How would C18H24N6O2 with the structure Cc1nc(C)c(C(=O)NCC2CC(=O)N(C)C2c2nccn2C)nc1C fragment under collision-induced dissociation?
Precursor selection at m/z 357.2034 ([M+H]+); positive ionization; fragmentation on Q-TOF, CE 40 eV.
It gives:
# large
110.0605 [C6H8NO+]
# medium
180.1138 [C9H14N3O+]; 161.0715 [C9H9N2O+]; 149.0715 [C8H9N2O+]; 133.0765 [C8H9N2+]; 121.0765 [C7H9N2+]; 83.0611 [C4H7N2+]; 82.0658 [C5H8N+]
# small
308.1521 [C17H18N5O+]; 192.1139 [C10H14N3O+]; 178.0978 [C9H12N3O+]
